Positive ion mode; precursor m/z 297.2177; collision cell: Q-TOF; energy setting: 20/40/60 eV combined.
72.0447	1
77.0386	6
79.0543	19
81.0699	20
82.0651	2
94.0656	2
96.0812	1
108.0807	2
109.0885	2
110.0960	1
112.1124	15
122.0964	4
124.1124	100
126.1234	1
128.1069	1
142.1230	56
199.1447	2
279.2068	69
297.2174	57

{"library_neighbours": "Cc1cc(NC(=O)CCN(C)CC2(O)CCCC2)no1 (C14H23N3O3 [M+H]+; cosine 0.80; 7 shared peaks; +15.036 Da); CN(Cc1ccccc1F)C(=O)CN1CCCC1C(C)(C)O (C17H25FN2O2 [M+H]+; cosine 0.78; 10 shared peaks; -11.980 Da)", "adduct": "[M+H]+", "formula": "C16H28N2O3", "precursor_ion": "C16H29N2O3+", "fragments": "279.2068 C16H27N2O2+, 142.1230 C8H16NO+, 124.1124 C8H14N+", "neutral_losses": "H2O (water) to 279.2068", "rdbe": "4", "smiles": "CN(CC(=O)N1CCOCC1C1CC1)CC1(O)CCCC1", "name": "1-(3-cyclopropylmorpholin-4-yl)-2-{[(1-hydroxycyclopentyl)methyl](methyl)amino}ethan-1-one"}
